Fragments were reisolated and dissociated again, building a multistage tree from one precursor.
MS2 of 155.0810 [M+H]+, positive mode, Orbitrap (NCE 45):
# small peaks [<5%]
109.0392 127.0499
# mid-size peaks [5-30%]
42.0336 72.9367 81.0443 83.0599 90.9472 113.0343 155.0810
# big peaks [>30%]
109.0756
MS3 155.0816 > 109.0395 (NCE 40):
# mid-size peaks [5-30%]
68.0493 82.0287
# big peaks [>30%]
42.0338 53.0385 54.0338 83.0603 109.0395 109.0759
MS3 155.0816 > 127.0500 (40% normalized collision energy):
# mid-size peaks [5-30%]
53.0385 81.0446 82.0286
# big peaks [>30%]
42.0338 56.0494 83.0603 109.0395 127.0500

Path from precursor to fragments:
C7H11N2O2+ -(C2H6O)-> C5H5N2O+
C7H11N2O2+ -(C2H4)-> C5H7N2O2+
Question: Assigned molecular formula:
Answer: C7H10N2O2
Question: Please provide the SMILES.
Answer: CCc1nn(C)cc1C(=O)O
Question: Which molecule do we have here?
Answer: 3-ethyl-1-methyl-1H-pyrazole-4-carboxylic acid
